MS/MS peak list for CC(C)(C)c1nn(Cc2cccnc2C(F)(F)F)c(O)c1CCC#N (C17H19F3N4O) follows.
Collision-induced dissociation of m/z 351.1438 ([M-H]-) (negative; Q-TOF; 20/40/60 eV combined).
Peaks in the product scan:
> 30 %:
351.144 [C17H18F3N4O-] 191.106 151.088 [C8H11N2O-]
5–30 %:
136.064 [C7H8N2O-]
≤ 5 %:
121.066
CCS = 199.7
